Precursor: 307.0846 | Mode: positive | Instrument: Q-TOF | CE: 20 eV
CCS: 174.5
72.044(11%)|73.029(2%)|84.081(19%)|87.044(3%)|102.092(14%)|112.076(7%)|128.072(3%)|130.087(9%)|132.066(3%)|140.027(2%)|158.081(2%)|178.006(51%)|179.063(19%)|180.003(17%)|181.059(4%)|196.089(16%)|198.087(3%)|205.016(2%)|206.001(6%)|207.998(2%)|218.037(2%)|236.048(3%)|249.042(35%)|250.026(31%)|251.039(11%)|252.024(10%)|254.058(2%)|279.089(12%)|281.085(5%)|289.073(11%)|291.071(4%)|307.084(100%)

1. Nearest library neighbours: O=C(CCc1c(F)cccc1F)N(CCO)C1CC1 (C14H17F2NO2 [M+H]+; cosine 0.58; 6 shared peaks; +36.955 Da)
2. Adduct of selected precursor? [M+H]+
3. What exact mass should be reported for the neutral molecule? 306.0771
4. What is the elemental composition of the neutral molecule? C15H15ClN2O3
5. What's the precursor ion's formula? C15H16ClN2O3+
6. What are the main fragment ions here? 289.073 C15H14ClN2O2+; 279.089 C14H16ClN2O2+; 250.026 C12H9ClNO3+; 249.042 C12H10ClN2O2+; 178.006 C9H5ClNO+; 102.092 C5H12NO+; 84.081 C5H10N+; 72.044 C3H6NO+
7. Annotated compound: 4-[3-(3-chlorophenyl)-1,2-oxazole-5-carbonyl]-2-methylmorpholine
8. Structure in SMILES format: CC1CN(C(=O)c2cc(-c3cccc(Cl)c3)no2)CCO1
